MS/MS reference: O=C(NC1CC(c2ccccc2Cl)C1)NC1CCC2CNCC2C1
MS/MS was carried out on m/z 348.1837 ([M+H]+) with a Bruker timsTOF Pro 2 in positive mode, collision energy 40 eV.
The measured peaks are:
peakList = [(95.086,14,"C7H11+"),(124.113,41,"C8H14N+"),(129.071,4,"C10H9+"),(130.078,6,"C10H10+"),(141.139,4,"C8H17N2+"),(165.047,9,"C10H10Cl+"),(167.119,100,"C9H15N2O+")]
CCS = 192.7
